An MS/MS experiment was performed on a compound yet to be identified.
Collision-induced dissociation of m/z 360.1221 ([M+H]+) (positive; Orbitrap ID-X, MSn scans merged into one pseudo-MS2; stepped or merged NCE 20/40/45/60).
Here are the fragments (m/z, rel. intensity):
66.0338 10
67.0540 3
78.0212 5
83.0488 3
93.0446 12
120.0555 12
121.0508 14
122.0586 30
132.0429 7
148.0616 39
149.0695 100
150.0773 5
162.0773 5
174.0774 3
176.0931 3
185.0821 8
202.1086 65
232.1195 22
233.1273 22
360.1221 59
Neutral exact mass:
359.1149
MS2 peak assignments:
232.1195 C11H14N5O+; 202.1086 C10H12N5+; 185.0821 C10H9N4+; 162.0773 C7H8N5+; 150.0773 C6H8N5+; 149.0695 C6H7N5+; 148.0616 C6H6N5+; 132.0429 C6H4N4+
What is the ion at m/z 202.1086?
C10H12N5+
Which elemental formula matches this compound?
C17H18ClN5O2
DBE:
11
Enter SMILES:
Nc1ncnc2c1c(COc1cccc(Cl)c1)nn2C1CCOCC1
